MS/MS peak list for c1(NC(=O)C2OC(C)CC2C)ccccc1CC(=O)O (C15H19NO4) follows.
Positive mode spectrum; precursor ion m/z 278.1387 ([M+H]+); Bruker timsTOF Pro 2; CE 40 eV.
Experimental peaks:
79.054:0.04 C6H7+
81.070:0.12 C6H9+
99.081:1.00 C6H11O+
105.034:0.03 C7H5O+
106.066:0.33 C7H8N+
116.052:0.03 C8H6N+
132.045:0.16 C8H6NO+
134.061:0.49 C8H8NO+
144.082:0.02 C10H10N+
Ion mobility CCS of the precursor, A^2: 160.6
